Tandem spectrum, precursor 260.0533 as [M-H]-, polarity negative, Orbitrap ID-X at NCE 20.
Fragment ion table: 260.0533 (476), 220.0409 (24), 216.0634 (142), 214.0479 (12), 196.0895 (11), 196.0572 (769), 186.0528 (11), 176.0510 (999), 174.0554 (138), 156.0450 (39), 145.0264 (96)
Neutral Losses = CO2 (carbon dioxide) to 216.0634
Formula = C11H10F3NO3
Smiles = CN(CC(=O)O)C(=O)c1cccc(C(F)(F)F)c1
